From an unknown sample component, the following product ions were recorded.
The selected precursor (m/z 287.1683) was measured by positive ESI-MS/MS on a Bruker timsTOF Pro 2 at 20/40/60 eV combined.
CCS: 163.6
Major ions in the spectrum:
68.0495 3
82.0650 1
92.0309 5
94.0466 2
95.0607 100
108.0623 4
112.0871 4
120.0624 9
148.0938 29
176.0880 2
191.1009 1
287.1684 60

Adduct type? [M+H]+
Predicted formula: C13H20F2N4O
SMILES: c1c(CNC(=O)C2CCCN(CC(F)F)C2)ncn1C
